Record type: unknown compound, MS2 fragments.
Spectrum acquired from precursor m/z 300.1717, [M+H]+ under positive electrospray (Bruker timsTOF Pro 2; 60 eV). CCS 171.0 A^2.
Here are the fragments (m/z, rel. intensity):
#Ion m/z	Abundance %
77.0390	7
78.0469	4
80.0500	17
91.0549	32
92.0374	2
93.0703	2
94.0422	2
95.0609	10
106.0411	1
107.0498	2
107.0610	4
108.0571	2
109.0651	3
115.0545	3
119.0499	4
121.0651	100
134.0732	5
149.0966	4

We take [M+H]+, so the intact neutral weighs 300.1717 - 1.0073 = 299.1644 Da.
22 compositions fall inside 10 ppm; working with C17H21N3O2 (+3.5 ppm; RDBE 9).
Annotated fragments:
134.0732 C7H8N3+, loss of C10H14O2
121.0651 C8H9O+, loss of C9H13N3O
95.0609 C5H7N2+, loss of C12H15NO2
91.0549 C7H7+, loss of C10H15N3O2; benzyl/tropylium
80.0500 C5H6N+, loss of C12H16N2O2
78.0469 C6H6+, loss of C11H16N3O2
77.0390 C6H5+, loss of C11H17N3O2; phenyl
Cleaved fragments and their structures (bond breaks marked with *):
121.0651 *C(*)c1ccc(OC)cc1
78.0469 *c1ccc(*)cc1
77.0390 *c1ccc(*)cc1
Structure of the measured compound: 2-(4-methoxyphenyl)-1-{1H,4H,5H,6H,7H-pyrazolo[4,3-c]pyridin-5-yl}butan-1-one, C17H21N3O2, CCC(C(=O)N1CCc2[nH]ncc2C1)c1ccc(OC)cc1.
